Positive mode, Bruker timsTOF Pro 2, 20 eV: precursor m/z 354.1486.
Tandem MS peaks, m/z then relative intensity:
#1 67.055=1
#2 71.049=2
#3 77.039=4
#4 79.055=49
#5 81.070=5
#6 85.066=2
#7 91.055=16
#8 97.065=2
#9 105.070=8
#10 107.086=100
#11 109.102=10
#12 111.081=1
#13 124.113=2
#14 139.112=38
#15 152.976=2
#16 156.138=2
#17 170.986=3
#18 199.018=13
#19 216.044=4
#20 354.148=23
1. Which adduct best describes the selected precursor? [M+H]+
2. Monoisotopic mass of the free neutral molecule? 353.1409
3. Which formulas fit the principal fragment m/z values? 139.112 C9H15O+; 109.102 C8H13+; 107.086 C8H11+; 91.055 C7H7+; 79.055 C6H7+
4. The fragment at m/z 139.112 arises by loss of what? C7H9N3O3S
5. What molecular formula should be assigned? C16H23N3O4S
6. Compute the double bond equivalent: 7
7. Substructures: amide, methoxy, carbamate, thiazole
8. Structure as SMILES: CCOC(=O)Nc1scnc1C(=O)NC1C(C)C(OC)C12CCC2
